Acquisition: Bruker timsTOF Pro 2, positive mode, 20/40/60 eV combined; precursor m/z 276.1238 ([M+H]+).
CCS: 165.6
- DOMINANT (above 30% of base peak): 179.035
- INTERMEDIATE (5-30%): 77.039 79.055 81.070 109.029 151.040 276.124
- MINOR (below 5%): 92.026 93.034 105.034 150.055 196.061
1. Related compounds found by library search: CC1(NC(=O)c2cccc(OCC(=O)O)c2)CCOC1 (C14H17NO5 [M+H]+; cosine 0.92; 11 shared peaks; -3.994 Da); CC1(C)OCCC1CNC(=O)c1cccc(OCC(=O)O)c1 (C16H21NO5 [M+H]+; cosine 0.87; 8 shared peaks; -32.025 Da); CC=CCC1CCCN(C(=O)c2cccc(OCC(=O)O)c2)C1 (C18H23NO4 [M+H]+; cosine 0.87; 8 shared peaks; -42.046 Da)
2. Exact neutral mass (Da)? 275.1158
3. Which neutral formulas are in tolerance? C7H19ClFN5O3 (+1.7 ppm), C16H13N5 (-2.1 ppm), C15H17NO4 (+2.8 ppm); 19 CHNOPSFCl formulas within 10 ppm
4. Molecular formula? C15H17NO4
5. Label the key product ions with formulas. 179.035 C9H7O4+; 151.040 C8H7O3+; 150.055 C8H8NO2+; 93.034 C6H5O+; 92.026 C6H4O+; 81.070 C6H9+; 79.055 C6H7+; 77.039 C6H5+
6. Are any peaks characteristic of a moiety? 105.034 = benzoyl, 77.039 = phenyl
7. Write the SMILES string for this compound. O=C(O)COc1cccc(C(=O)NCC2CC=CC2)c1
